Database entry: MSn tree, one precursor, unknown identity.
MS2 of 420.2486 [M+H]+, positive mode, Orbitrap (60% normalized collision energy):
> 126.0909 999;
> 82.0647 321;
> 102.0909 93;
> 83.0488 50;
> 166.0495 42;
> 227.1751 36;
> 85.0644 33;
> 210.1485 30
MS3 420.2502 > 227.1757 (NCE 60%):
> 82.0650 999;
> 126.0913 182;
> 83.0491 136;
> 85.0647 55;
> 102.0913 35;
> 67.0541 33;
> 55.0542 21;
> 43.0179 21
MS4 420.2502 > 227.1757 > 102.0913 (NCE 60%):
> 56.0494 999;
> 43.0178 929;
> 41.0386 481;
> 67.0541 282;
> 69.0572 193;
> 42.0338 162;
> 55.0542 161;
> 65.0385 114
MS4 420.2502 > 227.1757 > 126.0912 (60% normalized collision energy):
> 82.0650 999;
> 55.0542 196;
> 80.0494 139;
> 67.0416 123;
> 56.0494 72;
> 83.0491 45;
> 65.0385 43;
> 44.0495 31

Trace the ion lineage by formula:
C22H34N3O5+ -(C10H11NO3)-> C12H23N2O2+ -(C7H11NO)-> C5H12NO+
C22H34N3O5+ -(C10H11NO3)-> C12H23N2O2+ -(C5H11NO)-> C7H12NO+
formula	C22H33N3O5
smiles	CCOC(=O)c1c(C)[nH]c(C(=O)N2CCC(CC(=O)NCC3CCCO3)CC2)c1C
